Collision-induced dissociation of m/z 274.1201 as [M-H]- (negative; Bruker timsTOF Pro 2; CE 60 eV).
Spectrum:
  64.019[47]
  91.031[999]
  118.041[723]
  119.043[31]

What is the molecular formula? C14H17N3O3. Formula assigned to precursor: C14H16N3O3-. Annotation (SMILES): N#Cc1ccnc(NCC(C(=O)O)C2CCOCC2)c1.
